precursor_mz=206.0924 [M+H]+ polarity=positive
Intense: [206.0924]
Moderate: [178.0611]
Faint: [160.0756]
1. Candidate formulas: C10H11N3O2 (0.0 ppm), C5H12ClN7 (+4.2 ppm)
2. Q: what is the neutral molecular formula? C10H11N3O2
3. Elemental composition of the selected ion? C10H12N3O2+
4. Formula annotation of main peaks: 178.0611 C8H8N3O2+
5. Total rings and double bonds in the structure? 7
6. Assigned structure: c12nc(C)c(C(=O)O)cc1cnn2CC
7. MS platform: Orbitrap ID-X
8. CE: 20% (normalized)
